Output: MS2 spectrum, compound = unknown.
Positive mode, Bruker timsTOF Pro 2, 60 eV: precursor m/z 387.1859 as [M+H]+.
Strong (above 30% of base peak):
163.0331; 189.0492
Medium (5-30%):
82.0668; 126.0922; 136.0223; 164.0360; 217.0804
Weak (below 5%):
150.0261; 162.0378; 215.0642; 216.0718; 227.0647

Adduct [M+H]+ -> M = 387.1859 - 1.0073 = 386.1786 Da
Taking C20H26N4O2S from the 93 candidates at 10 ppm (+2.5 ppm error, RDBE 10).
Interpreting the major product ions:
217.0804 C12H13N2S+, loss of C8H14N2O2
215.0642 C12H11N2S+, loss of C8H16N2O2
189.0492 C10H9N2S+, loss of C10H18N2O2
163.0331 C8H7N2S+, loss of C12H20N2O2
136.0223 C7H6NS+, loss of C13H21N3O2
126.0922 C7H12NO+, loss of C13H15N3OS
82.0668 C5H8N+, loss of C15H19N3O2S
Q: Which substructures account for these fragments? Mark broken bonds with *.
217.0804 *C1CCN(c2nc3ccccc3s2)CC1
215.0642 *C1CCN(c2nc3ccccc3s2)CC1
136.0223 *c1nc2ccccc2s1
ID: C1CN(c2nc3ccccc3s2)CCC1C(=O)N1CCC(CC(N)=O)CC1  FORMULA: C20H26N4O2S
